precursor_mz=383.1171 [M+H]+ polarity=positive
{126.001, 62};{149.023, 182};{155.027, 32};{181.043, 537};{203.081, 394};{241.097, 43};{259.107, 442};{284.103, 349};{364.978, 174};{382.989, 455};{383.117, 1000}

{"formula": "C19H18N4O3S", "smiles": "COc1ccccc1-c1ccc(=O)n(C2CN(C(=O)c3scnc3C)C2)n1", "instrument": "Orbitrap ID-X", "collision_energy": "20% (normalized)"}
